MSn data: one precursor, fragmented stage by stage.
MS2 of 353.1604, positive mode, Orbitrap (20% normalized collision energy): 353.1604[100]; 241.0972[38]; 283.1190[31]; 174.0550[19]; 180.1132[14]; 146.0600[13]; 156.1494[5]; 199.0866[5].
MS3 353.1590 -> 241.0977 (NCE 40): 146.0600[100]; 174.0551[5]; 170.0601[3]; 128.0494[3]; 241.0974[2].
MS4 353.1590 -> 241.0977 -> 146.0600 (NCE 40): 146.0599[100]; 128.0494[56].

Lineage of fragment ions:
C19H21N4O3+ -(C5H8N2O)-> C14H13N2O2+
ADDUCT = [M+H]+
FORMULA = C19H20N4O3
SMILES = CC(C)c1nc(C2CN(C(=O)c3ccc4ccccc4n3)CCO2)no1
